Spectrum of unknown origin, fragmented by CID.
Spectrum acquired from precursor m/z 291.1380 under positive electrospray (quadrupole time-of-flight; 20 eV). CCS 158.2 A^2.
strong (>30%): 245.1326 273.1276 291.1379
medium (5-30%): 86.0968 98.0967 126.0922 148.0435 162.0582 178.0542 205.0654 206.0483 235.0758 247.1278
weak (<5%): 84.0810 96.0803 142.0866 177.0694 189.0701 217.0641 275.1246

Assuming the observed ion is [M+H]+, M is 291.1380 - 1.0073 = 290.1307 Da.
Note: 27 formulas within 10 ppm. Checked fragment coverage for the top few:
C11H20FN4O2P -0.2 ppm, 92%
C10H16F2N6O2 +1.5 ppm, 92%
C12H22N2O4S +2.4 ppm, 96%
C13H15FN6O +5.5 ppm, 64%
C9H20F2N2O6 +6.1 ppm, 67%
Result: C12H22N2O4S explains the most MS/MS signal at +2.4 ppm, RDBE 3.
Candidate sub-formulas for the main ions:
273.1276 C12H21N2O3S+, loss of water (H2O)
245.1326 C11H21N2O2S+, loss of formic acid (or H2O + CO) (CH2O2)
235.0758 C8H15N2O4S+, loss of C4H8
206.0483 C7H12NO4S+, loss of C5H11N
205.0654 C7H13N2O3S+, loss of C5H10O
178.0542 C6H12NO3S+, loss of C6H11NO
148.0435 C5H10NO2S+, loss of C7H13NO2
126.0922 C7H12NO+, loss of C5H11NO3S
86.0968 C5H12N+, loss of C7H11NO4S
Formula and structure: C12H22N2O4S; CC1CN(S(=O)(=O)N2CCCC2C)CCC1C(=O)O
